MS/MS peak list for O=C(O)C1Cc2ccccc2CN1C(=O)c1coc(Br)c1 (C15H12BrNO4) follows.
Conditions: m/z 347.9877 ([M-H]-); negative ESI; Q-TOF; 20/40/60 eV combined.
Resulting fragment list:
[78.9195,100] <Br->
[158.0624,2] <C10H8NO->
[224.0724,3] <C14H10NO2->
[304.0004,14] <C14H11BrNO2->
[347.9880,47] <C15H11BrNO4->
